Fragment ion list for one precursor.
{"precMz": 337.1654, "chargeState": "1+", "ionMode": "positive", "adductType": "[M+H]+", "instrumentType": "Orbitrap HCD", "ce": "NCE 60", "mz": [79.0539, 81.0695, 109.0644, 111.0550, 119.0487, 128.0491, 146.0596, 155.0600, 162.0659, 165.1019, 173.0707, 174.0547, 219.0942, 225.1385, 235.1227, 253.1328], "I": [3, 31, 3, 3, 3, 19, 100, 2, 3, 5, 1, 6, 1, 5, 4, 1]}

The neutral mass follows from [M+H]+ as 337.1654 - 1.0073 = 336.1581 Da.
Mass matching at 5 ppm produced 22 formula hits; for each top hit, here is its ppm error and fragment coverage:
C19H20N4O2 -1.5 ppm, 99%
C10H22FN8O2P -1.8 ppm, 35%
C12H17FN10O +3.1 ppm, 93%
C16H21FN4O3 -4.9 ppm, 97%
Equal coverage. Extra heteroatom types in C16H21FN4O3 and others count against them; C19H20N4O2 stands (-1.5 ppm, RDBE 12).
Main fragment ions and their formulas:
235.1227 C16H15N2+, loss of C3H6N2O2
225.1385 C15H17N2+, loss of C4H4N2O2
165.1019 C9H13N2O+, loss of C10H8N2O
162.0659 C8H8N3O+, loss of C11H13NO
146.0596 C9H8NO+, loss of C10H13N3O
128.0491 C9H6N+, loss of C10H15N3O2
109.0644 C7H9O+, loss of C12H12N4O
81.0695 C6H9+, loss of C13H12N4O2
Product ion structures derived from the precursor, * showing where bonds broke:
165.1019 *C1(c2nc(C)no2)CCCCC1
162.0659 *NC1(c2nc(*)no2)CCCCC1
128.0491 *c1ccc2ccccc2n1
81.0695 *C1(*)CCCCC1
Hence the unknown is Cc1noc(C2(NC(=O)c3ccc4ccccc4n3)CCCCC2)n1, corresponding to C19H20N4O2.
Heads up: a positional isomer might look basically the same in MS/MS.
